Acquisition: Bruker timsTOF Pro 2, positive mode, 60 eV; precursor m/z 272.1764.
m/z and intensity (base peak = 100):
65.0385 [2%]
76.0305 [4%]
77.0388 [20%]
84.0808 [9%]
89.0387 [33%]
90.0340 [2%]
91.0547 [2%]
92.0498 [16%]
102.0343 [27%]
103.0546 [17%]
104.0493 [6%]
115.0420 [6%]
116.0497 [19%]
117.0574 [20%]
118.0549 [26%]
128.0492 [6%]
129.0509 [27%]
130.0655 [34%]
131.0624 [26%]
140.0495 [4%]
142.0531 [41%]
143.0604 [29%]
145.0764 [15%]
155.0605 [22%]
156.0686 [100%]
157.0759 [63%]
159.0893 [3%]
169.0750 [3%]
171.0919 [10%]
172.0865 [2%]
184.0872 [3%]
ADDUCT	[M+H]+
FORMULA	C16H21N3O
SMILES	Cc1nc2ccccc2nc1CN1CCOCC1(C)C
